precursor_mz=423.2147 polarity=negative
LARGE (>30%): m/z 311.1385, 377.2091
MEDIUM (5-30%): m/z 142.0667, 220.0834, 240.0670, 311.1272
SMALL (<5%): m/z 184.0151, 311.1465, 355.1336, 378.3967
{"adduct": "[M+HCOO]-", "formula": "C21H26N6O", "precursor_ion": "C22H27N6O3-", "fragments": "377.2091 C21H25N6O-; 142.0667 C10H8N-", "neutral_losses": "CH2O2 (formic acid from the adduct) to 377.2091", "groups": "urea, benzene ring, piperidine, pyrazole", "smiles": "CC(NC(=O)N1CCC(c2ccnn2C)CC1)c1ccc(-n2cccn2)cc1", "name": "4-(1-methyl-1H-pyrazol-5-yl)-N-{1-[4-(1H-pyrazol-1-yl)phenyl]ethyl}piperidine-1-carboxamide", "instrument": "Bruker timsTOF Pro 2", "collision_energy": "stepped 20/40/60 eV", "ccs": "225.9"}
